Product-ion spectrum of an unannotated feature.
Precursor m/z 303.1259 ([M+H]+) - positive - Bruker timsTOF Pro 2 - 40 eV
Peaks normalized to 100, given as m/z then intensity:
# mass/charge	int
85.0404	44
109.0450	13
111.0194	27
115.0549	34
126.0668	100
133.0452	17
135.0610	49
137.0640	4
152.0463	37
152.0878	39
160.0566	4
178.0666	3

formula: C15H15FN4O2
rdbe: 10
smiles: COc1cc(NC(=O)NC2(c3ccccc3F)CC2)ncn1
name: 3-[1-(2-fluorophenyl)cyclopropyl]-1-(6-methoxypyrimidin-4-yl)urea
